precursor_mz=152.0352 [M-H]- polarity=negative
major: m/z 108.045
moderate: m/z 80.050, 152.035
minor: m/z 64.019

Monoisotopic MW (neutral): 153.0426
Empirical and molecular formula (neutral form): C7H7NO3
Structure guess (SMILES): Cc1cc(C(=O)O)cc(=O)[nH]1
MS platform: Orbitrap ID-X
Collision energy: NCE 15/20/60 merged
